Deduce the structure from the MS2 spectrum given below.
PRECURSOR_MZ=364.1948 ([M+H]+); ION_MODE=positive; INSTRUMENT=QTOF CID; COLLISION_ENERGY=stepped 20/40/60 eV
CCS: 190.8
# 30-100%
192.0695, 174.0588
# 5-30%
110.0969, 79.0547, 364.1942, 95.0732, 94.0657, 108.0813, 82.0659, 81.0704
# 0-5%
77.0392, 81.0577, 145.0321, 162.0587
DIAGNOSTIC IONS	77.0392 = phenyl
FORMULA	C20H29NO3S
SMILES	O=S1(=O)CCC(O)(CN2CC3(CCCCC3)C2c2ccccc2)CC1
